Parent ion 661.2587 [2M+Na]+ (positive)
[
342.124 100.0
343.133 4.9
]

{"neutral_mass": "319.1354", "formula": "C16H21N3O2S", "instrument": "Bruker timsTOF Pro 2", "collision_energy": "40 eV", "ccs": "250.7"}
